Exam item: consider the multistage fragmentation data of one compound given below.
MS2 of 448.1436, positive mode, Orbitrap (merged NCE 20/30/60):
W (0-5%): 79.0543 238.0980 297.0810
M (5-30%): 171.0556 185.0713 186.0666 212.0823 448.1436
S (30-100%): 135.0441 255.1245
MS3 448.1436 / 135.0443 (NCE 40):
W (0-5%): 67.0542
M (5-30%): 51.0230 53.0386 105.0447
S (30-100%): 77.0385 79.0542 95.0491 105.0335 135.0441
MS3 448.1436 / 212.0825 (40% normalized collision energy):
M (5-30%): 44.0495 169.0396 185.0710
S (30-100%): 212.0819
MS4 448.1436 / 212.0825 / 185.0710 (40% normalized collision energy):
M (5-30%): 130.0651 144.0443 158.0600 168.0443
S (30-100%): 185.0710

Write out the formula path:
C23H22N5O3S+, minus C15H15N5OS gives C8H7O2+
C23H22N5O3S+, minus C11H12N2O2S gives C12H10N3O+, minus CHN gives C11H9N2O+
{"adduct": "[M+H]+", "formula": "C23H21N5O3S", "smiles": "n1cnc2c(oc3ccccc32)c1N1CCN(C(=S)NCc2ccc3c(c2)OCO3)CC1", "name": "Amuvatinib"}
